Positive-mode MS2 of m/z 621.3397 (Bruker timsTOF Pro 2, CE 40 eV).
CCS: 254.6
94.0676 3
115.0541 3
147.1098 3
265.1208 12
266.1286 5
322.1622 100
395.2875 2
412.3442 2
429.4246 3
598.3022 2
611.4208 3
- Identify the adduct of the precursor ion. [2M+Na]+
- Monoisotopic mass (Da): 299.1746
- Based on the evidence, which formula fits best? C16H21N5O
- Parent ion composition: C32H42N10NaO2+
- Which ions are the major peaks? 322.1622 C16H21N5NaO+
- Enter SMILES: CC1CCCC(NC(=O)c2cccc(-n3cnnn3)c2)C1C
